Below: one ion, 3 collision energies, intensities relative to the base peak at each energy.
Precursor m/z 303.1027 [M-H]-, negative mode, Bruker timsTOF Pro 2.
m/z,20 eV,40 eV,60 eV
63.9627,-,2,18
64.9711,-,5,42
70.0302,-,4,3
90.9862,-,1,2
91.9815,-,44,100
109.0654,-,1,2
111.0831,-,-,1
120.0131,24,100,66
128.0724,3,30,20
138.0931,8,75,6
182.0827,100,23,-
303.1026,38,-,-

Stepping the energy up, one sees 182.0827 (C9H12NO3-) lose its lead to 91.9815 (CH2NO2S-).
Neutral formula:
C12H20N2O5S
Can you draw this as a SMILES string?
O=C(O)C1CCCN(C(=O)CCN2CCCS2(=O)=O)C1
